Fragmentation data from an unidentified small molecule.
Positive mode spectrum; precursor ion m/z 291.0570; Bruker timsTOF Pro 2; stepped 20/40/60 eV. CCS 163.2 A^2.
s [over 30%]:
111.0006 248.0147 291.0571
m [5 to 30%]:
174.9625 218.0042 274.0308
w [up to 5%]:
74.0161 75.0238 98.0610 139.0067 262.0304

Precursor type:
[M+H]+
Which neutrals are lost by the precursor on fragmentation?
H3N (ammonia) to 274.0308
What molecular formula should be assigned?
C11H15ClN2O3S
Detected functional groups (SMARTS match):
primary amine; sulfonamide; benzene ring; morpholine; aryl chloride
Canonical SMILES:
NCC1CN(S(=O)(=O)c2ccc(Cl)cc2)CCO1
